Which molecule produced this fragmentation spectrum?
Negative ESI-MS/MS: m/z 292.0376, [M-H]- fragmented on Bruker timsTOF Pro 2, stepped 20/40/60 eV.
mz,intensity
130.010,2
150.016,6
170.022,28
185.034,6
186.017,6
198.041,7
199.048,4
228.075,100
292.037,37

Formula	C10H10F3N3O2S
Smiles	N#Cc1ccc(S(=O)(=O)NCCN)cc1C(F)(F)F
Name	N-(2-aminoethyl)-4-cyano-3-(trifluoromethyl)benzene-1-sulfonamide
